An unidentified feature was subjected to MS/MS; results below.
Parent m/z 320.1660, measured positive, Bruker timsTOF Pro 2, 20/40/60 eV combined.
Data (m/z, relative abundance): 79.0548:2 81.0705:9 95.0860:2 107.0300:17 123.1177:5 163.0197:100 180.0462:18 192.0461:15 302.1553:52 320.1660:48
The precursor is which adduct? [M+H]+. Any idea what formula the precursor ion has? C18H23FNO3+. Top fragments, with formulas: 302.1553 C18H21FNO2+; 180.0462 C9H7FNO2+; 163.0197 C9H4FO2+. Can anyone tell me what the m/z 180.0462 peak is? C9H7FNO2+. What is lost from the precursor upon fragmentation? H2O (water) to 302.1553. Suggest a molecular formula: C18H22FNO3. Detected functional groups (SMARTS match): amide; alcohol; benzene ring; furan; aryl fluoride. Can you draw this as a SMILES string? O=C(NCC1(CCO)CCCCC1)c1cc2cc(F)ccc2o1. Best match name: 5-fluoro-N-{[1-(2-hydroxyethyl)cyclohexyl]methyl}-1-benzofuran-2-carboxamide.
